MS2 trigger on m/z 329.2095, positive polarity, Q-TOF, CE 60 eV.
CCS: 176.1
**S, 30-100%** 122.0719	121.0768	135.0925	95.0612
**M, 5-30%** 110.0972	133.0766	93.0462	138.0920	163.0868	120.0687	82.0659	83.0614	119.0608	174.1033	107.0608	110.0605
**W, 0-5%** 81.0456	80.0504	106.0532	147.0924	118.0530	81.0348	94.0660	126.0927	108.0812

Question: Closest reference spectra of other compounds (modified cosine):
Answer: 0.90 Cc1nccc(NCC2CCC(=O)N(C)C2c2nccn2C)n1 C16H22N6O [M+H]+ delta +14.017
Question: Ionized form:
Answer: [M+H]+
Question: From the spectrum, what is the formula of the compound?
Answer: C17H24N6O
Question: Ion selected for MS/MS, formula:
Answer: C17H25N6O+
Question: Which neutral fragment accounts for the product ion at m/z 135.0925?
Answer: C9H14N4O
Question: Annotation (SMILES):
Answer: CCN1C(=O)CCC(CNc2ncc(C)cn2)C1c1nccn1C
